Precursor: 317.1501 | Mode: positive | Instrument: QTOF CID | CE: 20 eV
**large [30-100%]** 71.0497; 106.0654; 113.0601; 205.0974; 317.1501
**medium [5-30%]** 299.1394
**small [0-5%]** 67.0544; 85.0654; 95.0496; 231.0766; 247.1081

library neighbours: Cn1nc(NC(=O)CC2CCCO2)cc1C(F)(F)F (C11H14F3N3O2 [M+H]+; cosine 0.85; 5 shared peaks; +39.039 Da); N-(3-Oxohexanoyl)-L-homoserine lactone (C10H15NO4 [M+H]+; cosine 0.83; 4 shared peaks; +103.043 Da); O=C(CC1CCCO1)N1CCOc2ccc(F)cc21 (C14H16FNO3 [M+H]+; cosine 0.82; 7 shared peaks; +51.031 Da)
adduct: [M+H]+
neutral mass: 316.1423
formula: C17H20N2O4
fragments: 299.1394 C17H19N2O3+, 247.1081 C13H15N2O3+, 205.0974 C11H13N2O2+, 113.0601 C6H9O2+, 106.0654 C7H8N+, 95.0496 C6H7O+, 85.0654 C5H9O+, 71.0497 C4H7O+
name: N-{4-[(2,5-dioxopyrrolidin-3-yl)methyl]phenyl}-2-(oxolan-2-yl)acetamide
smiles: O=C1CC(Cc2ccc(NC(=O)CC3CCCO3)cc2)C(=O)N1
